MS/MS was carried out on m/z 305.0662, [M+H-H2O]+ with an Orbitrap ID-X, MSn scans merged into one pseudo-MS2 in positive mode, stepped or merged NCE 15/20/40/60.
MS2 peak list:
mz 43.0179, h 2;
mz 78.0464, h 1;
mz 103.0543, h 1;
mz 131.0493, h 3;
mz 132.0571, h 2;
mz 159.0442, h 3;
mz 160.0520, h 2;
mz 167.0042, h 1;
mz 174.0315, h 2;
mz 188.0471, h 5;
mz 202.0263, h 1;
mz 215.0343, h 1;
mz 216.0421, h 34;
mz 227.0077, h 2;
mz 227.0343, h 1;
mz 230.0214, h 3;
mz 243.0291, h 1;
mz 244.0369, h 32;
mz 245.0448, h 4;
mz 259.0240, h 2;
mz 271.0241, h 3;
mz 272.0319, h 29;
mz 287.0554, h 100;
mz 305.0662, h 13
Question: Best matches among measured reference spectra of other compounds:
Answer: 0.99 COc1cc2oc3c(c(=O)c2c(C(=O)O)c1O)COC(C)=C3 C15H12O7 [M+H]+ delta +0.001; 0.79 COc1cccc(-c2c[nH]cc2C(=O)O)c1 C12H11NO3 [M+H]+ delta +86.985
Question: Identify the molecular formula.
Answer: C15H14O8
Question: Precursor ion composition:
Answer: C15H13O7+
Question: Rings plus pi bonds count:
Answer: 9
Question: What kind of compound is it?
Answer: 1-benzopyrans
Question: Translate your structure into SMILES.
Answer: COC(=O)c1c(O)c(O)cc2oc3c(c(=O)c12)COC(C)(O)C3
Question: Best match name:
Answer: methyl 3,7,8-trihydroxy-3-methyl-10-oxo-1,4-dihydropyrano[4,3-b]chromene-9-carboxylate
